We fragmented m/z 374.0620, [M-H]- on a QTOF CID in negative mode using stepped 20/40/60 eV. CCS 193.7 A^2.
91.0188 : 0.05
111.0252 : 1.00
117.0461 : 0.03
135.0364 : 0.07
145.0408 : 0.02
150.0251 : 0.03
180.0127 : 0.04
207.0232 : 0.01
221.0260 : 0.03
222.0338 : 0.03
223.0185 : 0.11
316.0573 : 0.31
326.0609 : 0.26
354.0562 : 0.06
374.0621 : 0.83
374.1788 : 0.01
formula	C17H14FN3O4S
precursor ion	C17H13FN3O4S-
fragments	354.0562 C17H12N3O4S-, 326.0609 C16H12N3O3S-, 316.0573 C15H11FN3O2S-, 111.0252 C6H4FO-, 91.0188 C6H3O-
neutral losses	FH (hydrogen fluoride) to 354.0562
rdbe	12
groups	amide, benzene ring, furan, thiazole, aryl fluoride
smiles	Cc1oc(C(N)=O)cc1-c1csc(NC(=O)COc2ccccc2F)n1
